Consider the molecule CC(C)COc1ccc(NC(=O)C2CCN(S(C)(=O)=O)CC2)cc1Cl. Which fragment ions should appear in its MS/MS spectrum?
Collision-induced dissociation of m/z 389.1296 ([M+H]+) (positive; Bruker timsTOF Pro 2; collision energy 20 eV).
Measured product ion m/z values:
- tall, > 30 %: 162.059,190.054
- medium, 5–30 %: 389.130,200.084
- short, ≤ 5 %: 108.012
